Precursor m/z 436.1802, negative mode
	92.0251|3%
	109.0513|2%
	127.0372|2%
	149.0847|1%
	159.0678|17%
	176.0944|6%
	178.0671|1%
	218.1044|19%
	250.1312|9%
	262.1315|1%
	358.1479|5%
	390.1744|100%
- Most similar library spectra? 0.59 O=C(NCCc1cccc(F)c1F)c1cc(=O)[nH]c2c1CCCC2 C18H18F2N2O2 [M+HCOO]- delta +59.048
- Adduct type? [M+HCOO]-
- What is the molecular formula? C19H23F2N5O2
- Peak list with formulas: 390.1744 C19H22F2N5O2-, 218.1044 C10H12N5O-, 159.0678 C8H7N4-
- Enter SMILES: Fc1ccc(F)cc1CCCC(=O)NC1CN(c2ccnc(N)n2)CC1OC
- Name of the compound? rac-N-[(3R,4S)-1-(2-aminopyrimidin-4-yl)-4-methoxypyrrolidin-3-yl]-4-(2,5-difluorophenyl)butanamide
- Instrument: Bruker timsTOF Pro 2
- Collision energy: 20/40/60 eV combined
- Collision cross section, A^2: 208.2
